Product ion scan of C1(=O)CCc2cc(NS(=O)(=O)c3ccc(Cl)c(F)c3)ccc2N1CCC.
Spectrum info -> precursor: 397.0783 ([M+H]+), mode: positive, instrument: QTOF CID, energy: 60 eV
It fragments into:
106.0652 7
107.0731 12
116.0498 4
117.0577 9
133.0767 85
135.0683 7
143.0607 4
144.0687 9
145.0749 6
161.0717 100
162.0793 86
204.1263 7
CCS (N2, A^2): 195.0
